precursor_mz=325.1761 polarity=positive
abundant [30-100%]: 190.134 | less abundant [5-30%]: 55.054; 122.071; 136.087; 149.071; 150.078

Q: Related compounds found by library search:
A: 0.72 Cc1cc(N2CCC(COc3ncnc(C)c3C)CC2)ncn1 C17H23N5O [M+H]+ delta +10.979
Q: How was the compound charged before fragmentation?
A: [M+H]+
Q: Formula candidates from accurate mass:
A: C16H30ClFOS (-0.5 ppm), C17H28N2S2 (-1.8 ppm), C13H25FN2O6 (-2.6 ppm), C17H20N6O (-3.2 ppm), C9H22ClFN10 (-4.1 ppm); 18 CHNOPSFCl formulas within 5 ppm
Q: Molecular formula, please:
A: C17H20N6O
Q: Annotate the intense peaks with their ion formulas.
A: 190.134 C11H16N3+, 136.087 C7H10N3+, 122.071 C6H8N3+, 55.054 C4H7+
Q: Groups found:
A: piperidine; imidazole; pyrimidine
Q: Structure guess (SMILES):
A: Cc1cnc(N2CCC(COc3ccc4nccn4n3)CC2)nc1
Q: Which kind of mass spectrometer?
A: Orbitrap ID-X
Q: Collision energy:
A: NCE 60
